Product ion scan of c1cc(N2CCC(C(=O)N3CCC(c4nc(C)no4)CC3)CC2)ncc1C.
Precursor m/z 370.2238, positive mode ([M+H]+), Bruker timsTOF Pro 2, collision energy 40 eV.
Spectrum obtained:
strong (>30%): 121.077 175.124 203.119
medium (5-30%): 109.077 147.093 168.114 173.108 185.108
Ion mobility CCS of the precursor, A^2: 188.3
